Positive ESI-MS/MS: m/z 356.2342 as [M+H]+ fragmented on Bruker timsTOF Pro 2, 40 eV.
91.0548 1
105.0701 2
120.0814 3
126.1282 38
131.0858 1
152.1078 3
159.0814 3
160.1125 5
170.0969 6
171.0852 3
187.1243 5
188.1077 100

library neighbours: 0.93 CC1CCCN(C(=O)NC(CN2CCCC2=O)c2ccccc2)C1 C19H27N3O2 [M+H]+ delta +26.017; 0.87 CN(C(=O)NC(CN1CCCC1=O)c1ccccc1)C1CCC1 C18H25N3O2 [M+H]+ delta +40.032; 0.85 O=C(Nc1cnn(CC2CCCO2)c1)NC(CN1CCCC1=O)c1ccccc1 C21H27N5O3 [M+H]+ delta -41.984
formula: C21H29N3O2
fragments: 188.1077 C12H14NO+; 187.1243 C12H15N2+; 170.0969 C12H12N+; 160.1125 C11H14N+; 159.0814 C11H11O+; 126.1282 C8H16N+; 120.0814 C8H10N+
smiles: O=C1CCCN1CC(NC(=O)N1CCC2(CCC2)CC1)c1ccccc1
